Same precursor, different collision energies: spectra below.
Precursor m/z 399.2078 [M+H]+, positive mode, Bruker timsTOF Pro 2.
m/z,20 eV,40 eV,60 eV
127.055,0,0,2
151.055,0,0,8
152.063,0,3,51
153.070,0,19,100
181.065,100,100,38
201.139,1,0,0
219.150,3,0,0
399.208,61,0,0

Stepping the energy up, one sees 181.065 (C13H9O+) lose its lead to 153.070 (C12H9+).
Peak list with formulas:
181.065 C13H9O+; 153.070 C12H9+; 152.063 C12H8+
Give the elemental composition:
C26H26N2O2
Predicted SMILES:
O=C(NCc1ccccc1)C1CCN(C(=O)c2ccccc2-c2ccccc2)CC1
